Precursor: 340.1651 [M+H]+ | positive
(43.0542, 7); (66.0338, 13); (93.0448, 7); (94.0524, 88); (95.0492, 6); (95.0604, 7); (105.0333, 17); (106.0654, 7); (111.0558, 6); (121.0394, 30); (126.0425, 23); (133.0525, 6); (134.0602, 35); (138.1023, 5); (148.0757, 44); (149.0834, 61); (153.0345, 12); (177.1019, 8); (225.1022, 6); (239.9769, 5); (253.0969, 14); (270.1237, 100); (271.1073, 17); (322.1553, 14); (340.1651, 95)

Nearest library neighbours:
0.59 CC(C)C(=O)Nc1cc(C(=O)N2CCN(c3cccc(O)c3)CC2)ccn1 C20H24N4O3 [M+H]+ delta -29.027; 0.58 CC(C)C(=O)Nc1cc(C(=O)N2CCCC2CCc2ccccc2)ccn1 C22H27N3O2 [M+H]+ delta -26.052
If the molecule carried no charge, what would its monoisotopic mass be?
339.1583
Give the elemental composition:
C19H21N3O3
Give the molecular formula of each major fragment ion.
270.1237 C15H16N3O2+; 149.0834 C9H11NO+; 148.0757 C9H10NO+; 134.0602 C8H8NO+; 94.0524 C5H6N2+
Equivalents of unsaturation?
11
Candidate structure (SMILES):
COc1ccc2c(c1)CCN2C(=O)c1ccnc(NC(=O)C(C)C)c1
Which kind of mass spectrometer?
Orbitrap ID-X
Which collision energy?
NCE 20/30/45/60 merged
